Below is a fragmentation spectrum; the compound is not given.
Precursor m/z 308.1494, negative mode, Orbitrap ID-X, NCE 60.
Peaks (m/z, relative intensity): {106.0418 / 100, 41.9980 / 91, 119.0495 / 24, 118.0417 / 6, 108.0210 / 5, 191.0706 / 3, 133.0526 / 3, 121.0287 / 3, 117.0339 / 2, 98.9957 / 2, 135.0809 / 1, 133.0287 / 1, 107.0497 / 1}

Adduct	[M-H]-
Neutral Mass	309.1576
Precursor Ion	C16H22NO5-
Fragments	119.0495 C8H7O-, 106.0418 C7H6O-, 41.9980 CNO-
Diagnostic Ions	41.9980 = cyanate
Formula	C16H23NO5
Rdbe	6
Groups	carboxylic acid; carbamate; benzene ring
Smiles	CCOc1ccc(CC(NC(=O)OC(C)(C)C)C(=O)O)cc1
